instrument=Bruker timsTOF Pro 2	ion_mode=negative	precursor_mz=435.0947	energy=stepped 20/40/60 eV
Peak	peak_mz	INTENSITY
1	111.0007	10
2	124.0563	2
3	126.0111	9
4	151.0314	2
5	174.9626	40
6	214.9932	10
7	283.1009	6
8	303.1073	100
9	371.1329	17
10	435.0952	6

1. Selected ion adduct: [M-H]-
2. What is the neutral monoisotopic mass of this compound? 436.1024
3. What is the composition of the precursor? C21H21ClFN2O3S-
4. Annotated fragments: 174.9626 C6H4ClO2S-, 111.0007 C6H4Cl-
5. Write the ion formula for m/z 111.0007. C6H4Cl-
6. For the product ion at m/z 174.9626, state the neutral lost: C15H17FN2O
7. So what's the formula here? C21H22ClFN2O3S
8. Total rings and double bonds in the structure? 11
9. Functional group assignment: amide, aniline nitrogen, benzene ring, piperidine, aryl fluoride, aryl chloride
10. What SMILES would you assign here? C1CCN(c2ccccc2F)CC1NC(=O)C1(S(=O)(=O)c2ccc(Cl)cc2)CC1
